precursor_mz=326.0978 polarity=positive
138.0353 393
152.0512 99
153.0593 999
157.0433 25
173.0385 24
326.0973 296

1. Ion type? [M+H]+
2. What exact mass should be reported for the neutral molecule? 325.0896
3. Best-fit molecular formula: C14H16FN3O3S
4. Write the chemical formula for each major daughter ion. 152.0512 C8H7FNO+, 138.0353 C7H5FNO+
5. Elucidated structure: CC(C)n1cnc(S(=O)(=O)N2CCOc3cccc(F)c32)c1
6. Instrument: Bruker timsTOF Pro 2
7. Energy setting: 20/40/60 eV combined
8. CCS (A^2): 171.6
